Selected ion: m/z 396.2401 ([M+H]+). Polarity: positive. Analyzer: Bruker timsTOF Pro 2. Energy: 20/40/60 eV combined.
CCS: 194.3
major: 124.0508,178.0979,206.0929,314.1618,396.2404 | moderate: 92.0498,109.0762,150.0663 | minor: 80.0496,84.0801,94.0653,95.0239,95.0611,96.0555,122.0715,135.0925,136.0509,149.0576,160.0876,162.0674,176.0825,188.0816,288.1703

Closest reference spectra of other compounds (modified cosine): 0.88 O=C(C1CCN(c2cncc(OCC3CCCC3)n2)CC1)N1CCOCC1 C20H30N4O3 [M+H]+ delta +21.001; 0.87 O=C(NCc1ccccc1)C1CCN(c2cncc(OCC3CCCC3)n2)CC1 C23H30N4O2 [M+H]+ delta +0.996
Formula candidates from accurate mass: C22H29N5O2 (+1.8 ppm), C19H35F2NO3S (+5.7 ppm), C18H35ClFN3O3 (-5.8 ppm), C15H34FN7S2 (+6.9 ppm); 36 CHNOPSFCl formulas within 10 ppm
Top-ranked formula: C22H29N5O2
What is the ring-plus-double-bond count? 11
Substructure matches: amide, pyridine, piperidine
Predicted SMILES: O=C(NCc1cccnc1)C1CCN(c2cncc(OCC3CCCC3)n2)CC1
